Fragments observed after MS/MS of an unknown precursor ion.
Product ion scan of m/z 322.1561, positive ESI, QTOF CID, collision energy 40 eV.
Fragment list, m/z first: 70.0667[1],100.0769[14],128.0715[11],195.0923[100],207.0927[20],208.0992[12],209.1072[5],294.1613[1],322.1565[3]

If [M+H]+ is correct, the neutral compound is 322.1561 - 1.0073 = 321.1488 Da.
The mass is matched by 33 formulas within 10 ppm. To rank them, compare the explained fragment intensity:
C17H24NO3P -1.7 ppm, 100%
C19H19N3O2 +3.4 ppm, 100%
C9H17F2N9O2 +4.7 ppm, 93%
Parsimony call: C19H19N3O2 (+3.4 ppm, RDBE 12) beats C17H24NO3P, which covers the fragments equally but needs more heteroatom kinds.
Can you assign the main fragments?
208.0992 C14H12N2+, loss of C5H8NO2
207.0927 C14H11N2+, loss of C5H9NO2
195.0923 C13H11N2+, loss of C6H9NO2
128.0715 C6H10NO2+, loss of C13H10N2
100.0769 C5H10NO+, loss of C14H10N2O
Structural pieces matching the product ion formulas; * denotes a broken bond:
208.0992 *Cc1c(-c2ccccc2)nc2ccccn12
207.0927 *Cc1c(-c2ccccc2)nc2ccccn12
195.0923 *c1c(-c2ccccc2)nc2ccccn12
128.0715 *CN1CCCC1C(=O)O
Here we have (2R)-1-({2-phenylimidazo[1,2-a]pyridin-3-yl}methyl)pyrrolidine-2-carboxylic acid, C19H19N3O2, whose SMILES is O=C(O)C1CCCN1Cc1c(-c2ccccc2)nc2ccccn12.
